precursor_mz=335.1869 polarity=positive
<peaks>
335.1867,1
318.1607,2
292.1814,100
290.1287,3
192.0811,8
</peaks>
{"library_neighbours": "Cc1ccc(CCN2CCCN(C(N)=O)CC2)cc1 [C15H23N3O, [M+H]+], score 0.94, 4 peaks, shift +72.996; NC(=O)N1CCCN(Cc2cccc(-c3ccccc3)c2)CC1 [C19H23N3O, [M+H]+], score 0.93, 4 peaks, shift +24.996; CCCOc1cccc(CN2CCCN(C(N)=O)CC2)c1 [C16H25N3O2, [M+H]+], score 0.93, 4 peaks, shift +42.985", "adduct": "[M+H]+", "neutral_mass": "334.1794", "formula": "C20H22N4O", "fragments": "292.1814 C19H22N3+, 192.0811 C14H10N+", "smiles": "N#Cc1ccccc1-c1ccc(CN2CCCN(C(N)=O)CC2)cc1", "instrument": "Bruker timsTOF Pro 2", "collision_energy": "20 eV", "ccs": "178.8"}
